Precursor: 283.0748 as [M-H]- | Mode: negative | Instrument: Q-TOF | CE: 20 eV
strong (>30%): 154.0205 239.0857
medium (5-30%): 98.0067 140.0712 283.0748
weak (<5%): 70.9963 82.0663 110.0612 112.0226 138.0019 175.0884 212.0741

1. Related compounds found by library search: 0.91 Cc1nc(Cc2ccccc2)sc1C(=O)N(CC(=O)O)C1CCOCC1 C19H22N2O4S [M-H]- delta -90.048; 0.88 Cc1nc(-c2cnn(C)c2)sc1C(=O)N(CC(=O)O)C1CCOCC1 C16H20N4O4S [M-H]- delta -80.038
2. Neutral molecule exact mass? 284.0831
3. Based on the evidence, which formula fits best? C12H16N2O4S
4. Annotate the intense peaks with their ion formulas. 239.0857 C11H15N2O2S-; 154.0205 C6H6N2OS-; 140.0712 C7H10NO2-; 98.0067 C4H4NS-
5. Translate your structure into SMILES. Cc1ncsc1C(=O)N(CC(=O)O)C1CCOCC1
6. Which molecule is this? 2-[1-(4-methyl-1,3-thiazol-5-yl)-N-(oxan-4-yl)formamido]acetic acid
